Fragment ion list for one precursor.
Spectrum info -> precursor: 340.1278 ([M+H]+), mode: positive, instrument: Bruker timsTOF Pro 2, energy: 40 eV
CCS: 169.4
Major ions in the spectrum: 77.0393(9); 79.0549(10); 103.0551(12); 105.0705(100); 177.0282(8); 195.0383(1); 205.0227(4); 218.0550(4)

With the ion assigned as [M+H]+, the free molecule has mass 340.1278 - 1.0073 = 339.1205.
Accurate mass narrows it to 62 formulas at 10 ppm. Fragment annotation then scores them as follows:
C13H17F4N3O3 -0.2 ppm, 100%
C11H14FN9O3 +0.5 ppm, 100%
C16H16F3N3O2 +3.1 ppm, 100%
C14H13N9O2 +3.8 ppm, 100%
C18H17N3O4 -4.1 ppm, 100%
Fragments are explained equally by C16H16F3N3O2 and C14H13N9O2; identified formula C16H16F3N3O2 (+3.1 ppm, RDBE 9).
Fragment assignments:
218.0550 C8H7F3N3O+, loss of C8H10O
205.0227 C7H4F3N2O2+, loss of C9H13N
177.0282 C6H4F3N2O+, loss of C10H13NO
Confirmed: c1ccc(CCN(C)C(=O)c2ccc(OCC(F)(F)F)nn2)cc1 (C16H16F3N3O2).
